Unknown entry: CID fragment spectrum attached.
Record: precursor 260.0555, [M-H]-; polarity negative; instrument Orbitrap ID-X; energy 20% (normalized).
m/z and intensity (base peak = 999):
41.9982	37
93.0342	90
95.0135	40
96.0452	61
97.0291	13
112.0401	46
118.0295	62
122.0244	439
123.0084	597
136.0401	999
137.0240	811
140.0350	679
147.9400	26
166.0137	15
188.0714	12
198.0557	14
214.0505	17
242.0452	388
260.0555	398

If [M-H]- is correct, the neutral compound is 260.0555 + 1.0073 = 261.0628 Da.
Exam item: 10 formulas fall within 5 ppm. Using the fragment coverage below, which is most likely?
C7H12N5O4P +0.3 ppm, 89%
C8H12ClN5O3 -0.3 ppm, 89%
C6H14ClF2N5S +0.5 ppm, 48%
C11H13F2NO2S -2.8 ppm, 99%
C13H11NO5 -3.6 ppm, 99%
Candidate C13H11NO5 preferred (-3.6 ppm, RDBE 9); candidates such as C11H13F2NO2S achieve the same coverage only with more heteroatom kinds.
How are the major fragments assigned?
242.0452 C13H8NO4-, loss of water (H2O)
140.0350 C6H6NO3-, loss of C7H4O2
137.0240 C7H5O3-, loss of C6H5NO2
136.0401 C7H6NO2-, loss of C6H4O3
123.0084 C6H3O3-, loss of C7H7NO2
122.0244 C6H4NO2-, loss of C7H6O3
118.0295 C7H4NO-, loss of C6H6O4
96.0452 C5H6NO-, loss of C8H4O4
93.0342 C6H5O-, loss of C7H5NO4
Which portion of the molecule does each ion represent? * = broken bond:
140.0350 *NC1=CC(=O)C2OC2C1O
136.0401 *NC(=O)c1ccccc1O
123.0084 *C1=CC(=O)C2OC2C1O
122.0244 *NC1=CC(=O)C2OC2C1*
Taken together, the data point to (+)-DHMEQ (C13H11NO5; O=C(NC1=CC(=O)C2OC2C1O)c1ccccc1O).
